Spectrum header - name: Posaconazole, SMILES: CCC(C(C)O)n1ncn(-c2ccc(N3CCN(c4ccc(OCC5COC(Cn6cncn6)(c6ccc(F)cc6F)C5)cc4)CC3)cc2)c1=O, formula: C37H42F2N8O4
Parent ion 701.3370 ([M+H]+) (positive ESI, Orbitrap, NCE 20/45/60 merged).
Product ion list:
127.0353 (999)
148.0756 (451)
203.0931 (317)
70.0397 (285)
174.0915 (278)
119.0728 (211)
146.0600 (174)
199.0993 (173)
120.0806 (173)
209.0779 (134)
344.1462 (132)
118.0649 (124)
56.0493 (114)
278.1108 (110)
141.0147 (105)
186.0914 (102)
